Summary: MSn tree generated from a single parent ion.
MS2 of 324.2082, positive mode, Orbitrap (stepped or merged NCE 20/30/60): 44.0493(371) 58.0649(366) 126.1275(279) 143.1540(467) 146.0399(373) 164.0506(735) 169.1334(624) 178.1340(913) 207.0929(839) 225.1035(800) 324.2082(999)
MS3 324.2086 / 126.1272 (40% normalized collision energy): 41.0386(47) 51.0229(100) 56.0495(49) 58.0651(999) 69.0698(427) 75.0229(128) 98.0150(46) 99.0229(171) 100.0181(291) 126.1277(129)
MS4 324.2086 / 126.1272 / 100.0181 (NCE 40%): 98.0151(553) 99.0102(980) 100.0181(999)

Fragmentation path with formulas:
C17H27FN3O2+, minus C9H11FN2O2 gives C8H16N+, minus CH14 gives C7H2N+
ADDUCT: [M+H]+
FORMULA: C17H26FN3O2
SMILES: CN(CCNC(=O)NCC(O)c1cccc(F)c1)C1CCCC1
